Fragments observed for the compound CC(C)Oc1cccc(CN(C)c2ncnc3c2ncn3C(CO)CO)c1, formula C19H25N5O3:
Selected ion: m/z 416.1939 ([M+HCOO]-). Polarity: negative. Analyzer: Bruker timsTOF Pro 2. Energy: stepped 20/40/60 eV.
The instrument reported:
# mass;Height;Ion
147.054;2;
194.092;2;
238.073;16;
296.151;100;C16H18N5O-
322.165;18;
370.188;24;C19H24N5O3-
416.195;4;
CCS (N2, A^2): 200.6
